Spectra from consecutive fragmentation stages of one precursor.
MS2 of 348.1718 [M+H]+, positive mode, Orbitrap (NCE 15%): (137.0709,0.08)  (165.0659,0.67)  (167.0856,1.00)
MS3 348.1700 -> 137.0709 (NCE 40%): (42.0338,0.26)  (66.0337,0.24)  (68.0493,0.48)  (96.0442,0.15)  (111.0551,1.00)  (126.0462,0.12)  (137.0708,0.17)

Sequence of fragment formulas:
C21H22N3O2+ -(C14H13NO)-> C7H9N2O+
{"formula": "C21H21N3O2", "smiles": "Cc1ccc(=O)n(C(C)C(=O)NC(c2ccccc2)c2ccccc2)n1"}
